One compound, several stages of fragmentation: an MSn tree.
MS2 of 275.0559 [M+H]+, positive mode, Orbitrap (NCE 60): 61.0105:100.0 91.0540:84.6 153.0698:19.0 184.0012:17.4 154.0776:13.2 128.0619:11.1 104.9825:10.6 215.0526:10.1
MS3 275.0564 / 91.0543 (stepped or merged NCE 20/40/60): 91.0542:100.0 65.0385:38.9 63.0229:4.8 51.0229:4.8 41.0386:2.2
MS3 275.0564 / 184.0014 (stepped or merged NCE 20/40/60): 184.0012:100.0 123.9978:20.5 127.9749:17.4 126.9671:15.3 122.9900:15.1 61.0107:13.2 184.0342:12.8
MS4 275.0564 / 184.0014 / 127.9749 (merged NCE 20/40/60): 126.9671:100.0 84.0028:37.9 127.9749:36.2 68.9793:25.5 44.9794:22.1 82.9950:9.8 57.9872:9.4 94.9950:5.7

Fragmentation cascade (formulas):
C15H15OS2+, minus C7H7 gives C8H8OS2+, minus C3H4O gives C5H4S2+
1. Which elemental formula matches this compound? C15H14OS2
2. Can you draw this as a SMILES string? c1ccccc1C=C1CCC(=C2SCCS2)C1=O
